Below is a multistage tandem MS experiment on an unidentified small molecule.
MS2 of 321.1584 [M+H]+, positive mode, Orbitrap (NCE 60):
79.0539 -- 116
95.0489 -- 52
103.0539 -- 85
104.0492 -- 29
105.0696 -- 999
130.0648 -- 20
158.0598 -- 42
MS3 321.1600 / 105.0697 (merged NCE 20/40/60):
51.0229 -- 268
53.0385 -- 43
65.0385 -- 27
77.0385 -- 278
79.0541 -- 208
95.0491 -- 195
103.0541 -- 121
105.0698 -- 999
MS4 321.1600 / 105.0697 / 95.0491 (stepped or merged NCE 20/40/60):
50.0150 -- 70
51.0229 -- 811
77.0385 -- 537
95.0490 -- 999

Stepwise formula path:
C20H21N2O2+, minus C12H12N2O2 gives C8H9+
{"formula": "C20H20N2O2", "name": "N-[(2-METHYLPHENYL)METHYL]-3-(3-PHENYL-1,2-OXAZOL-4-YL)PROPANAMIDE", "smiles": "Cc1ccccc1CNC(=O)CCc1conc1-c1ccccc1"}
